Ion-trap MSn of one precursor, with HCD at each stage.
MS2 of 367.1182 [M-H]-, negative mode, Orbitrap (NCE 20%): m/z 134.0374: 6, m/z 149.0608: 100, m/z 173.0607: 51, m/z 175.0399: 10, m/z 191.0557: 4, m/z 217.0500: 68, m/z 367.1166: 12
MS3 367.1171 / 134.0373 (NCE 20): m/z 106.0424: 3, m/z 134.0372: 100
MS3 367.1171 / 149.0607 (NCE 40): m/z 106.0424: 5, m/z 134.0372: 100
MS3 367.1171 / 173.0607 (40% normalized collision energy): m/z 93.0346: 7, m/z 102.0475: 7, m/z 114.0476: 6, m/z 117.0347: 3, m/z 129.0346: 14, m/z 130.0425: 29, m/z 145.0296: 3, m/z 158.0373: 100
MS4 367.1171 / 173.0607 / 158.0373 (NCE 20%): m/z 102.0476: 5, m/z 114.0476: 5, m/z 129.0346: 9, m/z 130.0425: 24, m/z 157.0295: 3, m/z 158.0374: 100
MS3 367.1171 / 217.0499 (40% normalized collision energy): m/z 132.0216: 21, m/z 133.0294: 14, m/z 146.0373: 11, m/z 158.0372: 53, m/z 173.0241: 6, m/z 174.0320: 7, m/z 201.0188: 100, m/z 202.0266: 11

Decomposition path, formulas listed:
C21H19O6-, minus C13H13O4 gives C8H6O2-
C21H19O6-, minus C12H10O4 gives C9H9O2-
C21H19O6-, minus C10H10O4 gives C11H9O2-, minus CH3 gives C10H6O2-
C21H19O6-, minus C9H10O2 gives C12H9O4-
formula: C21H20O6
np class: Shikimates and Phenylpropanoids > Diarylheptanoids
name: (1E,4Z,6E)-5-hydroxy-1,7-bis(4-hydroxy-3-methoxyphenyl)hepta-1,4,6-trien-3-one
smiles: COc1cc(C=CC(=O)C=C(O)C=Cc2ccc(O)c(OC)c2)ccc1O
